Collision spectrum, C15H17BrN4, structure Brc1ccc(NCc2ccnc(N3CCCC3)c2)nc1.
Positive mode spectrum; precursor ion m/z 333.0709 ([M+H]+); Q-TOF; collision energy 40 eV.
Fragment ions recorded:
strong (>30%): 162.116 [C10H14N2+]
medium (5-30%): 161.108 [C10H13N2+] 133.077 [C8H9N2+] 333.072 [C15H18BrN4+] 134.084 [C8H10N2+] 149.108 [C9H13N2+] 160.101 [C10H12N2+]
weak (<5%): 120.069 [C7H8N2+]
Collision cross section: 172.8
